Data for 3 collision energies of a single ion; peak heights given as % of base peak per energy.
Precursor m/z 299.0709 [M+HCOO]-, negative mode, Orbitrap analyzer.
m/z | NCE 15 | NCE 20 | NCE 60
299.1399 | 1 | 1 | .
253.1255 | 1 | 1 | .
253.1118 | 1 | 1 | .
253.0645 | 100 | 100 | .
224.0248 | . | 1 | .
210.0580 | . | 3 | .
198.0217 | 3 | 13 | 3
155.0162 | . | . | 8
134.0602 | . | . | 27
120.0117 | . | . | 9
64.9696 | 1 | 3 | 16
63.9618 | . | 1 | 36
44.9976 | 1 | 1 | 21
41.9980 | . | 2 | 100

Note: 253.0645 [C11H13N2O3S-] is the top peak at low CE, replaced by 41.9980 [CNO-] once the energy is high.
{"formula": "C11H14N2O3S", "smiles": "Cc1ccc(S(=O)(=O)NC2CC2)cc1C(N)=O"}
